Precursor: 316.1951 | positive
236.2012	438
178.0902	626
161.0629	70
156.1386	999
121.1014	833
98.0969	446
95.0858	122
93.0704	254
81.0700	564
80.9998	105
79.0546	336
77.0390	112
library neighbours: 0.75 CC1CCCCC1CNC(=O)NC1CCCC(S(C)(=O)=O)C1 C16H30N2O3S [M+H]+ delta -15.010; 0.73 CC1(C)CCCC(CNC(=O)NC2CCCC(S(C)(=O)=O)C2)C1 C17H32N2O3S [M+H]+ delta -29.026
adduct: [M+H]+
candidate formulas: C16H27ClFN3 (+0.2 ppm), C12H28F2N3O2P (-2.8 ppm), C16H29NO3S (+3.2 ppm); 13 CHNOPSFCl formulas within 10 ppm
formula: C16H29NO3S
fragments: 236.2012 C15H26NO+; 178.0902 C7H16NO2S+; 156.1386 C9H18NO+; 121.1014 C9H13+; 98.0969 C6H12N+; 93.0704 C7H9+; 81.0700 C6H9+; 79.0546 C6H7+
groups: amide; sulfone
smiles: CS(=O)(=O)C1CCCC(NC(=O)CCC2CCCCC2)C1
instrument: Bruker timsTOF Pro 2
collision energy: 40 eV
